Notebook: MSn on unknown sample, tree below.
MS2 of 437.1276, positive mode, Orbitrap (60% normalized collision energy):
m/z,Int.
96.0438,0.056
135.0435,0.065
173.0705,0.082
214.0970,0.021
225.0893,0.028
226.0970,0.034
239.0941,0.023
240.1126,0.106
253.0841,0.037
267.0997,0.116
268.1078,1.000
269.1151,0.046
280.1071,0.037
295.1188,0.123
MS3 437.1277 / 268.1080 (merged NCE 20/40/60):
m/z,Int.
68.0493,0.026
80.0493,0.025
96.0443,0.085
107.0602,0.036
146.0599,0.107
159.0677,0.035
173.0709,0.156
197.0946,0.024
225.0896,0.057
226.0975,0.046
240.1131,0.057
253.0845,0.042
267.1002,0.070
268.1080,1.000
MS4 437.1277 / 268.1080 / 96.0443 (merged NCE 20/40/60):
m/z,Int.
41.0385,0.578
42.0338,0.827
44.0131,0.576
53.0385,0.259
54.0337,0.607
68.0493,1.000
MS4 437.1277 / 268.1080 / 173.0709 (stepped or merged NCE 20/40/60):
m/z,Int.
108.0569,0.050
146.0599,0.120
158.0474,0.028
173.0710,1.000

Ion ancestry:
C22H21N4O4S+, minus C7H7NO2S gives C15H14N3O2+
adduct	[M+H]+
formula	C22H20N4O4S
smiles	COc1ccc(-c2cc3nc4c(c(=O)n3[nH]2)CN(S(=O)(=O)c2ccccc2)CC4)cc1
